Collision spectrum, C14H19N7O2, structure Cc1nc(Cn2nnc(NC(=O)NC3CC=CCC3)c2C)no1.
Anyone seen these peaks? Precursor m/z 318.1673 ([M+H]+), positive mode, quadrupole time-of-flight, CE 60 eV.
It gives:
+++ above 30% of base peak: 79.055 [C6H7+],81.045 [C4H5N2+],81.071 [C6H9+],83.061 [C4H7N2+]
++ 5-30%: 69.009 [C2HN2O+],77.039 [C6H5+],96.019,96.055 [C4H6N3+],97.040 [C4H5N2O+],98.072 [C4H8N3+],106.065 [C7H8N+],108.056,118.065,125.084,132.081,137.047 [C5H5N4O+],221.077 [C8H9N6O2+]
+ below 5%: 107.075 [C7H9N+],111.064,137.042
